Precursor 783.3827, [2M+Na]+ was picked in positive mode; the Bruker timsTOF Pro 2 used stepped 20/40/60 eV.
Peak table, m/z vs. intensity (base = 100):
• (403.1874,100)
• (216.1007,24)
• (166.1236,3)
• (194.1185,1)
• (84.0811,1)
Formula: C20H24N6O2
Rdbe: 12
Smiles: Cc1cc(C)n2ncc(-c3noc(C4CCCCN4C(=O)C4CC4C)n3)c2n1
